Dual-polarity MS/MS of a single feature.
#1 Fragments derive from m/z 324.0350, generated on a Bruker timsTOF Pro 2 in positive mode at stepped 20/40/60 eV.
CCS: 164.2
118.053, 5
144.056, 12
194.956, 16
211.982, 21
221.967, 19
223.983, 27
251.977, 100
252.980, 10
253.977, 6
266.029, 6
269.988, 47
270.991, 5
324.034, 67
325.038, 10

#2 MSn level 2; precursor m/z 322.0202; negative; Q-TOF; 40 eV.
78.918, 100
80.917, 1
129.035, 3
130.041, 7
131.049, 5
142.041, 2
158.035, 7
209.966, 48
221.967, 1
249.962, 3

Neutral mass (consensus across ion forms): 323.0277 from 324.0350 as [M+H]+, 323.0275 from 322.0202 as [M-H]-
formula: C13H14BrN3O2
fragments: from the [M-H]- precursor, 249.962 C9H5BrN3O-; 209.966 C7H5BrN3-; 158.035 C8H4N3O-; 130.041 C7H4N3-; 78.918 Br-
smiles: O=C(COCC1CC1)Nc1ncc2[nH]ccc2c1Br
